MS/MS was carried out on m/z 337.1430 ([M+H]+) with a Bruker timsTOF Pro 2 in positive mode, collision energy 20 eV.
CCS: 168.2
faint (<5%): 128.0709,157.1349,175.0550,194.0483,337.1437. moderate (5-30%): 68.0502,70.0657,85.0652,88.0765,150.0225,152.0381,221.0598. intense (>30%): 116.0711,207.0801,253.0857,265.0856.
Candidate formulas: C13H24N2O6S (+0.6 ppm), C16H23F3O2S (-4.1 ppm), C15H25ClO6 (+5.2 ppm), C13H24F4O3S (-7.5 ppm), C12H25N4O3PS (-8.3 ppm); 63 CHNOPSFCl formulas within 10 ppm. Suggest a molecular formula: C13H24N2O6S. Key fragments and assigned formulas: 265.0856 C9H17N2O5S+, 253.0857 C8H17N2O5S+, 221.0598 C7H13N2O4S+, 207.0801 C7H15N2O3S+, 152.0381 C4H10NO3S+, 116.0711 C5H10NO2+, 85.0652 C5H9O+, 70.0657 C4H8N+. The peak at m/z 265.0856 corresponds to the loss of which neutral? C4H8O. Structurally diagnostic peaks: 70.0657 = pyrrolinium (proline/pyrrolidine immonium). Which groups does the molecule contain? carboxylic acid; methoxy; sulfonamide; pyrrolidine. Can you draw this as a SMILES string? C1CC(N(CCOC)S(=O)(=O)N2CCCC2C(=O)O)CCO1.
